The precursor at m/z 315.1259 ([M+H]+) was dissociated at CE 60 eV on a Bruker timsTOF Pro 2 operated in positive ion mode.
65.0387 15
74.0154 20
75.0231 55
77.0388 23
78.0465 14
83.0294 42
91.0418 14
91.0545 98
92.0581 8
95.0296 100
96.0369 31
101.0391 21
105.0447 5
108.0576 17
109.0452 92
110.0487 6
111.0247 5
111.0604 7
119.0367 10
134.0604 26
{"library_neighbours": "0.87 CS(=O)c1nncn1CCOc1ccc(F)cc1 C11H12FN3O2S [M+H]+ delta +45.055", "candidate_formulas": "C8H17ClF2N8O (+1.4 ppm), C16H15FN4O2 (+2.3 ppm), C11H16ClFN8 (+5.0 ppm), C9H20F2N6S2 (+8.7 ppm); 45 CHNOPSFCl formulas within 10 ppm", "formula": "C16H15FN4O2", "smiles": "COc1cccc(-c2nnn(CCOc3ccccc3F)n2)c1"}
